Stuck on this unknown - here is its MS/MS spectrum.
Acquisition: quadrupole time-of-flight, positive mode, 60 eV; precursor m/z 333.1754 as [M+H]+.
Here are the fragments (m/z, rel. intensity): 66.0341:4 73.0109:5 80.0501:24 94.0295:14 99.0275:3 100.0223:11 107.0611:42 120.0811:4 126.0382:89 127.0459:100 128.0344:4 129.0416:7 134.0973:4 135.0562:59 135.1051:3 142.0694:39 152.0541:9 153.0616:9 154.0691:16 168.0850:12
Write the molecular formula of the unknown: C17H24N4OS. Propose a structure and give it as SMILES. c1(C(=O)N(C)C(C)c2sc(C(C)C)nc2C)cnc(C)nc1C. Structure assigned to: N,2,4-trimethyl-N-{1-[4-methyl-2-(propan-2-yl)-1,3-thiazol-5-yl]ethyl}pyrimidine-5-carboxamide.
